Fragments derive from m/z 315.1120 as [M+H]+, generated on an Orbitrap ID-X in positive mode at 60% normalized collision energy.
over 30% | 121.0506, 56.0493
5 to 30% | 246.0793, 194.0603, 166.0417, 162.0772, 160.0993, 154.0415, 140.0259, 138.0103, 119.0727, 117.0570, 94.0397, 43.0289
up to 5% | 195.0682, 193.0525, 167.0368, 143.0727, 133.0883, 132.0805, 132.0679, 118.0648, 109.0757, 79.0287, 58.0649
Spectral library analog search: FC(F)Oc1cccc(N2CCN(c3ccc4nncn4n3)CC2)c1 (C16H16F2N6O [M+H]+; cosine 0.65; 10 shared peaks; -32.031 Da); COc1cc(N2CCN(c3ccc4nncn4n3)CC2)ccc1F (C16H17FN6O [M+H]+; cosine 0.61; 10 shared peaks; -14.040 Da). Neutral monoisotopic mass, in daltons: 314.1047. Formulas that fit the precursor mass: C15H15ClN6 (+0.2 ppm), C10H20F2N4OS2 (+0.2 ppm), C12H18N4O4S (-0.5 ppm), C12H15F5N2O2 (-2.1 ppm); 26 CHNOPSFCl formulas within 5 ppm. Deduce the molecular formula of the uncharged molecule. C15H15ClN6. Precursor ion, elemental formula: C15H16ClN6+. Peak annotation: 194.0603 C10H11ClN2+, 166.0417 C9H9ClN+, 162.0772 C7H8N5+, 154.0415 C8H9ClN+, 140.0259 C7H7ClN+, 138.0103 C7H5ClN+, 121.0506 C5H5N4+, 56.0493 C3H6N+. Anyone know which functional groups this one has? aniline nitrogen; benzene ring; piperazine; aryl chloride. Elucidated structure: c1cc(N2CCN(c3ccc(Cl)cc3)CC2)nn2cnnc12.
